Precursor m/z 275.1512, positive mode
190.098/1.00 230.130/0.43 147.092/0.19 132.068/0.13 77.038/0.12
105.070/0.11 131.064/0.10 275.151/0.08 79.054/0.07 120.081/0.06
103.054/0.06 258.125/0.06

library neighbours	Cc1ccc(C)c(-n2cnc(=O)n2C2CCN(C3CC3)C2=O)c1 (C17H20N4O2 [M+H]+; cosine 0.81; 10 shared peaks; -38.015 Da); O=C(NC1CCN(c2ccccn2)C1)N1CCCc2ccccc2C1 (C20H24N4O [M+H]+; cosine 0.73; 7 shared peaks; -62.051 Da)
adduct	[M+H]+
formula	C14H18N4O2
fragments	258.125 C14H16N3O2+, 230.130 C13H16N3O+, 190.098 C10H12N3O+, 105.070 C8H9+, 103.054 C8H7+, 77.038 C6H5+
neutral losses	H3N (ammonia) to 258.125; CH3NO (formamide (or NH3 + CO)) to 230.130
name	2-[2-(2,5-dimethylphenyl)-5-oxo-2,5-dihydro-1H-1,2,4-triazol-1-yl]butanamide
smiles	CCC(C(N)=O)n1c(=O)ncn1-c1cc(C)ccc1C
instrument	Bruker timsTOF Pro 2
collision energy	20/40/60 eV combined
ccs	165.8
